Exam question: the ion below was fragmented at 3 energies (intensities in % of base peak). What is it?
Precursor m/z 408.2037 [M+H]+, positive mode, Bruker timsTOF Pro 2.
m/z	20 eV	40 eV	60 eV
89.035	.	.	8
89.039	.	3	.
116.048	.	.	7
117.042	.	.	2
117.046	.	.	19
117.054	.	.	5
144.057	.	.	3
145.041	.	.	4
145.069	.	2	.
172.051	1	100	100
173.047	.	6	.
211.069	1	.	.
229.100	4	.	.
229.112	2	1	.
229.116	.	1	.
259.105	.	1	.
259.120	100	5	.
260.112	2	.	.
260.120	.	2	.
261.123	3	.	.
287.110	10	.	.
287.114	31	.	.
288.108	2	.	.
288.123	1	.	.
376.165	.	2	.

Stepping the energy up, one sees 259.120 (C13H15N4O2+) lose its lead to 172.051 (C9H6N3O+).
FRAGMENTS	287.114 C14H15N4O3+; 259.120 C13H15N4O2+; 172.051 C9H6N3O+
FORMULA	C22H25N5O3
SMILES	COCCN(CC(=O)Nc1cccc(C)c1C)C(=O)c1cnn(-c2ccccc2)n1
NAME	N-(2,3-dimethylphenyl)-2-[N-(2-methoxyethyl)-1-(2-phenyl-2H-1,2,3-triazol-4-yl)formamido]acetamide
